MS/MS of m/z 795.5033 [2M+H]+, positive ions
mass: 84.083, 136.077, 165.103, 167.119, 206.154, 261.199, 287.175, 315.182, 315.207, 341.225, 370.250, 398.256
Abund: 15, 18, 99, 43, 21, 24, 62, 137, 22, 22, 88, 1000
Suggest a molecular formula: C22H31N5O2. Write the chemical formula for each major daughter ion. 398.256 C22H32N5O2+, 315.182 C17H23N4O2+. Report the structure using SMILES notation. Cc1c(C(=O)N2CCC(OCCCc3ccccc3)C2)nnn1C1CCNCC1. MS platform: Bruker timsTOF Pro 2. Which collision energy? 40 eV. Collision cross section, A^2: 287.6.
